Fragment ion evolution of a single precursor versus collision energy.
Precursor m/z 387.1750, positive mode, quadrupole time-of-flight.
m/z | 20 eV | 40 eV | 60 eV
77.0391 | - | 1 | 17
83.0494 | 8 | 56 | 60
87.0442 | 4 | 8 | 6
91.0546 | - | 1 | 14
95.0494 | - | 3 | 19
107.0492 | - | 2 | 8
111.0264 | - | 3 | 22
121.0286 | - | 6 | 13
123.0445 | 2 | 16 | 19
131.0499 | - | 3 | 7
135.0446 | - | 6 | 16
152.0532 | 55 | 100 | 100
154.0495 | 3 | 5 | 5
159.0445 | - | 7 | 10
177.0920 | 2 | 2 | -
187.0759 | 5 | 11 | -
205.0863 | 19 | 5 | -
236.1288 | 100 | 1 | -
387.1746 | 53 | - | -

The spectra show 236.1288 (C13H18NO3+) as the strongest signal at low energy, with 152.0532 (C8H10NS+) taking its place at high energy.
Adduct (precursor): [M+H]+
Dominant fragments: 236.1288 C13H18NO3+; 205.0863 C12H13O3+; 187.0759 C12H11O2+; 159.0445 C10H7O2+; 152.0532 C8H10NS+; 135.0446 C8H7O2+; 123.0445 C7H7O2+; 121.0286 C7H5O2+
Which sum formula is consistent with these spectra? C21H26N2O3S
Write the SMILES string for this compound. O(CC1CCCO1)c1ccccc1C(=O)N(C)Cc1nc2c(s1)CCCC2
